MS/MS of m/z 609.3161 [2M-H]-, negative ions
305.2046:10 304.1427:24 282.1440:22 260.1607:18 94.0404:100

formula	C17H23NO4
smiles	O=C(C1CC2OC1C1CC21)N1CC2CCCCC2(C(=O)O)C1
instrument	Bruker timsTOF Pro 2
collision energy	60 eV
ccs	241.2
